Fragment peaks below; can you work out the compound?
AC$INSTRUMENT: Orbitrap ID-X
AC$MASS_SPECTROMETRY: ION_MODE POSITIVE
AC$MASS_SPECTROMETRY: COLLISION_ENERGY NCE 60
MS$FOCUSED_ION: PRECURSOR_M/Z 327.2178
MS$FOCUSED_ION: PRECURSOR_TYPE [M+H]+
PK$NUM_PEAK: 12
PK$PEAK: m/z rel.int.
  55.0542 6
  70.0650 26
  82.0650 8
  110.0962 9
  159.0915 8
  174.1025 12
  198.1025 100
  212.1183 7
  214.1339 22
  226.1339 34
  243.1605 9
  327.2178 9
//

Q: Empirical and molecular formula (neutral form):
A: C19H26N4O
Q: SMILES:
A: Cc1cc(C)c2ccc(NC3CCN(C4CCOCC4)C3)nc2n1
Q: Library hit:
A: 5,7-dimethyl-N-[1-(oxan-4-yl)pyrrolidin-3-yl]-1,8-naphthyridin-2-amine
